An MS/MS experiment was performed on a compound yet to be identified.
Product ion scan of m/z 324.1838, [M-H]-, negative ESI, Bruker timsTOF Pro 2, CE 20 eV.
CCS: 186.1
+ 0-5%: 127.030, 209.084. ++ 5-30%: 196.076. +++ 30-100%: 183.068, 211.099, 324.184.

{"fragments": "211.099 C12H11N4-; 183.068 C10H7N4-", "formula": "C18H23N5O", "groups": "amide, nitrile, benzene ring", "smiles": "C(C)(C(=O)NC(C)(C)CC)n1c(C)nnc1-c1cccc(C#N)c1"}
